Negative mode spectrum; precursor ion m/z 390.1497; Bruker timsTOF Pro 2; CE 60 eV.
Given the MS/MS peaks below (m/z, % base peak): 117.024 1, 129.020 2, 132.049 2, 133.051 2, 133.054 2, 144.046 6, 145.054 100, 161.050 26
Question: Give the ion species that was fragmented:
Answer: [M-H]-
Question: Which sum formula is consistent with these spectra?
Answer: C19H25N3O4S
Question: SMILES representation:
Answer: c1(C)ccc(CN(CCN(C)C)S(=O)(=O)c2ccc3c(c2)CCC(=O)N3)o1
Question: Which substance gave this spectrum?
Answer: N-[2-(dimethylamino)ethyl]-N-[(5-methylfuran-2-yl)methyl]-2-oxo-1,2,3,4-tetrahydroquinoline-6-sulfonamide
